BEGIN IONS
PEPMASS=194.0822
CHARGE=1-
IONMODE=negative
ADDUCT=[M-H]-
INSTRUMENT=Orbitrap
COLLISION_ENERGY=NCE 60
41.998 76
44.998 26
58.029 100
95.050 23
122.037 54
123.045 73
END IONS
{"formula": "C10H13NO3", "smiles": "CC(=O)NCCc1ccc(O)c(O)c1", "name": "N-Acetyldopamine", "reported_from": "Apis mellifera"}
